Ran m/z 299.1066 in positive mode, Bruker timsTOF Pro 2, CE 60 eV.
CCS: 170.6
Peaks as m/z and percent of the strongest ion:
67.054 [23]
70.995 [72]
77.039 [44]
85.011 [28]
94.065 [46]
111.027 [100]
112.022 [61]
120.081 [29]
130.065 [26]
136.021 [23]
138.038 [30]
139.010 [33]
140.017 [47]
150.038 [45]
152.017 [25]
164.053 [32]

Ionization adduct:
[M+H]+
Molecular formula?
C13H18N2O4S
Proposed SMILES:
COC(=O)CNC(=O)c1sc(C2CCCOC2)nc1C
